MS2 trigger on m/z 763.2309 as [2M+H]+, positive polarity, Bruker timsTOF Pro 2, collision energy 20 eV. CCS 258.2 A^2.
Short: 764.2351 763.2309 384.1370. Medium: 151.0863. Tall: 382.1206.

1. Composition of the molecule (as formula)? C17H21Cl2N5O
2. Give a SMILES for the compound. CC(Cc1c(Cl)cccc1Cl)NC(=O)c1cn(CC2CCCN2)nn1
3. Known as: N-[1-(2,6-dichlorophenyl)propan-2-yl]-1-[(pyrrolidin-2-yl)methyl]-1H-1,2,3-triazole-4-carboxamide
